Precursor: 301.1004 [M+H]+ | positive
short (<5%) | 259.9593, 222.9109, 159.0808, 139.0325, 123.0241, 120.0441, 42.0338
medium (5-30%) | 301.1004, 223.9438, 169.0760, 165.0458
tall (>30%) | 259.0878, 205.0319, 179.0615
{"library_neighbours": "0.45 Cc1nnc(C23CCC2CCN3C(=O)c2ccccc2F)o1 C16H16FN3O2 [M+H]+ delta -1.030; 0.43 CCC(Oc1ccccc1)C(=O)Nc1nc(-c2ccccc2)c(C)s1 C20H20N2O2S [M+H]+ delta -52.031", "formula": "C16H16N2O2S", "precursor_ion": "C16H17N2O2S+", "fragments": "205.0319 C11H9O2S+", "smiles": "Cc1ccc2cc(S(=O)(=O)n3nc(C)cc3C)ccc2c1", "instrument": "Orbitrap ID-X", "collision_energy": "NCE 15%"}
